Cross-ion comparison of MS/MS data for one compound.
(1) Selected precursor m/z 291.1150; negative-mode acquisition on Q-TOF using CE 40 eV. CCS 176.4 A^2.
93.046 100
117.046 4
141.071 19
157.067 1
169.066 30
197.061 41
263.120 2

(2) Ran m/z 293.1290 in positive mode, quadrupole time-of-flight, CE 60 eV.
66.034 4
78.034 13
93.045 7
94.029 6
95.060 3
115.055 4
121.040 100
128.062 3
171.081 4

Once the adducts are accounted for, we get 292.1223 from 291.1150 as [M-H]-; 292.1217 from 293.1290 as [M+H]+.
- Give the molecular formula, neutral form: C18H16N2O2
- Which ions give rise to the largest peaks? from the [M-H]- precursor, 197.061 C13H9O2-; 169.066 C12H9O-; 141.071 C11H9-; 117.046 C7H5N2-; 93.046 C5H5N2-
- Propose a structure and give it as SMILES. O=C(Cc1coc2cc3c(cc12)CCC3)Nc1cccnc1
